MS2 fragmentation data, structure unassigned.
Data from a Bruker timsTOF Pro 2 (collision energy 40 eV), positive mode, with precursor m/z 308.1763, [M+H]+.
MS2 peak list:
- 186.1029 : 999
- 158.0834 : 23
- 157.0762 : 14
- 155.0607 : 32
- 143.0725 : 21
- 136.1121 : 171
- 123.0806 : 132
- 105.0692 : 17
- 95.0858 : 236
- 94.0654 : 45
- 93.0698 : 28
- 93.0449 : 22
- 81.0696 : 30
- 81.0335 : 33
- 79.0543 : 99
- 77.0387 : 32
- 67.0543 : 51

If [M+H]+ is correct, the neutral compound is 308.1763 - 1.0073 = 307.1690 Da.
Searched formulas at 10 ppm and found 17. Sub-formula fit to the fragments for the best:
C19H21N3O +1.8 ppm, 100%
C16H22FN3O2 -1.9 ppm, 98%
C9H19F2N9O +3.1 ppm, 100%
Tie-break: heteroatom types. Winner C19H21N3O (+1.8 ppm, RDBE 11); runner-up C9H19F2N9O needs more element kinds.
Fragment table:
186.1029 C11H12N3+, loss of C8H10O
136.1121 C9H14N+, loss of C10H8N2O
123.0806 C8H11O+, loss of C11H11N3
95.0858 C7H11+, loss of C12H11N3O
79.0543 C6H7+, loss of C13H15N3O
Structural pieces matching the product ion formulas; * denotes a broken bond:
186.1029 *N(C)c1ccc(-c2ccccc2)nn1
123.0806 *C(=O)C1C2CCCCC21
95.0858 *C1C2CCCCC12
79.0543 *c1ccccc1
The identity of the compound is CN(C(=O)C1C2CCCCC21)c1ccc(-c2ccccc2)nn1, formula C19H21N3O.
